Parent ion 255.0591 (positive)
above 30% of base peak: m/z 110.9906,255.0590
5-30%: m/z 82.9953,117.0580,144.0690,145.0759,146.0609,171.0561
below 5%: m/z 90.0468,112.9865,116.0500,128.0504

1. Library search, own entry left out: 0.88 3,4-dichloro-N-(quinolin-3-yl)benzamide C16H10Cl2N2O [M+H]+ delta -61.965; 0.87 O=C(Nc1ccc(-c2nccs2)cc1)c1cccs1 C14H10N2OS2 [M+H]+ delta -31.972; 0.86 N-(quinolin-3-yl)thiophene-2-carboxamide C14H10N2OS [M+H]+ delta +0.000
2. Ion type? [M+H]+
3. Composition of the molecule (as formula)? C14H10N2OS
4. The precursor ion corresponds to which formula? C14H11N2OS+
5. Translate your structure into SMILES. O=C(Nc1cccc2ncccc12)c1cccs1
6. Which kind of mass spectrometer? Bruker timsTOF Pro 2
7. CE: 20/40/60 eV combined
8. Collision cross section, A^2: 157.6
